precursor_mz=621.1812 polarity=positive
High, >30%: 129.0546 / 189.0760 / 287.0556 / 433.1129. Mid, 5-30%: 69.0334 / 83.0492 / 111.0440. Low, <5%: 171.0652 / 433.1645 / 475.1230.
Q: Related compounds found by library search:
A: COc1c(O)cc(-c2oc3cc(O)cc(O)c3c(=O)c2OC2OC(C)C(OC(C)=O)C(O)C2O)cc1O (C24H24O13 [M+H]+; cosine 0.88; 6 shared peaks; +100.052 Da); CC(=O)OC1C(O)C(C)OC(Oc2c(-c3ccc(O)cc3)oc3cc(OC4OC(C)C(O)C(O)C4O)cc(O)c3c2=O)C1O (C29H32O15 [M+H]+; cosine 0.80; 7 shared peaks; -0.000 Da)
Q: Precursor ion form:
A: [M+H]+
Q: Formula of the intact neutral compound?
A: C29H32O15
Q: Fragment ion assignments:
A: 433.1129 C21H21O10+, 287.0556 C15H11O6+, 189.0760 C8H13O5+
Q: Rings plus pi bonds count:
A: 14
Q: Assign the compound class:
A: Flavonoids / Flavonoid glycosides
Q: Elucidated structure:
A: CC(=O)OC1C(C)OC(Oc2c(-c3ccc(O)cc3)oc3cc(OC4OC(C)C(O)C(O)C4O)cc(O)c3c2=O)C(O)C1O
Q: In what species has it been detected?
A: Epimedium sutchuenense, Dryopteris crassirhizoma
Q: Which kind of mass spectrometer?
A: Orbitrap ID-X
Q: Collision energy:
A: 15% (normalized)
